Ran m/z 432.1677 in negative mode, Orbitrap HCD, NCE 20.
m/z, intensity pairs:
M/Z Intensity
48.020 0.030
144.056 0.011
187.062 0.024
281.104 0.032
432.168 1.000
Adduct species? [M-H]-. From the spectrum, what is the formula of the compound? C23H23N5O4. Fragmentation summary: 281.104 C15H13N4O2-. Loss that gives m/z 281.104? C8H9NO2. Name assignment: N-[(2H-1,3-BENZODIOXOL-5-YL)METHYL]-1-[5-(PYRIDIN-4-YL)-1H-PYRAZOLE-3-CARBONYL]PIPERIDINE-3-CARBOXAMIDE. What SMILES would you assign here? O=C(NCc1ccc2c(c1)OCO2)C1CCCN(C(=O)c2cc(-c3ccncc3)n[nH]2)C1.
